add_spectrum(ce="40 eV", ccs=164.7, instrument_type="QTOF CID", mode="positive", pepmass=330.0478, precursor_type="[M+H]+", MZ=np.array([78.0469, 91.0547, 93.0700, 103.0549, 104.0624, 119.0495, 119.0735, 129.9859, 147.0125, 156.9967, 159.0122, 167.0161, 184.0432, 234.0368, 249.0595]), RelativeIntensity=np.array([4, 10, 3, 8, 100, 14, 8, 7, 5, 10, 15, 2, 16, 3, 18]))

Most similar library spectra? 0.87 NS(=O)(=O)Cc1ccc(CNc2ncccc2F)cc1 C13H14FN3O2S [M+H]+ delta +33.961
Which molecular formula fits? C13H13ClFN3O2S
Which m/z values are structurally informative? 91.0547 = benzyl/tropylium
Proposed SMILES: NS(=O)(=O)Cc1ccc(CNc2ncc(Cl)cc2F)cc1
